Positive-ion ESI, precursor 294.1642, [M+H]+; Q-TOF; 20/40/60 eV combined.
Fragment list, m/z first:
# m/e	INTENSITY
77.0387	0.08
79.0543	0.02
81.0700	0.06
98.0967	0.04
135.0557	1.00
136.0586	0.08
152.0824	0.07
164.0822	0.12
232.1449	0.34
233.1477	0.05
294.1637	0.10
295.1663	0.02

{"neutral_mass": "293.1562", "fragments": "232.1449 C13H18N3O+, 164.0822 C8H10N3O+, 152.0824 C7H10N3O+, 135.0557 C7H7N2O+, 98.0967 C6H12N+, 81.0700 C6H9+, 77.0387 C6H5+", "formula": "C15H23N3OS", "rdbe": "6", "name": "1-{1H,4H,5H,6H-cyclopenta[c]pyrazole-3-carbonyl}-3-(ethylsulfanyl)azepane", "smiles": "CCSC1CCCCN(C(=O)c2n[nH]c3c2CCC3)C1"}
